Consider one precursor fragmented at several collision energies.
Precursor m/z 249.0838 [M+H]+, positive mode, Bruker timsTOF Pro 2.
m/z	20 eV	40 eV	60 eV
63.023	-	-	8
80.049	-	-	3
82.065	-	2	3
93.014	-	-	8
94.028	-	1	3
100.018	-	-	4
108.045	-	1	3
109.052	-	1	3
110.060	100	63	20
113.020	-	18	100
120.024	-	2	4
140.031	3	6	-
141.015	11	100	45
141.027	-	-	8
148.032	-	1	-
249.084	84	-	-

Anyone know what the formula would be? C13H10F2N2O
Structure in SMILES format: Cc1cnccc1NC(=O)c1c(F)cccc1F
